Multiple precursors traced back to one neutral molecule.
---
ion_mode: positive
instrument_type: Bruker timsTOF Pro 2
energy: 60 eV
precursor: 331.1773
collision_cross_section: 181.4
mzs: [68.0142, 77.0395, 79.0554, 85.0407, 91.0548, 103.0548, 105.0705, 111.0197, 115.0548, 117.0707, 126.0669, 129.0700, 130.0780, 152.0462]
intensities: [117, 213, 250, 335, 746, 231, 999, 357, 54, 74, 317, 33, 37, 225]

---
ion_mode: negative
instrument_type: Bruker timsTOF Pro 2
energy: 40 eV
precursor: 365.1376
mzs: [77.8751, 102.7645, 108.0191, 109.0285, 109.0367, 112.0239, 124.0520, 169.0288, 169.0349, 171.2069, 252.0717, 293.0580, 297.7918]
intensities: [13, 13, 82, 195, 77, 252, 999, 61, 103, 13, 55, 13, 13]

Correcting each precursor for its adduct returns 330.1700 from 331.1773 as [M+H]+; 330.1682 from 365.1376 as [M+Cl]-.
Which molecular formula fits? C17H22N4O3. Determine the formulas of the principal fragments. from the [M+H]+ precursor, 152.0462 C6H6N3O2+; 126.0669 C5H8N3O+; 91.0548 C7H7+; 79.0554 C6H7+; 77.0395 C6H5+. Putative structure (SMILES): n1cnc(NC(=O)NC(c2ccccc2)C(C)(C)CO)cc1OC.
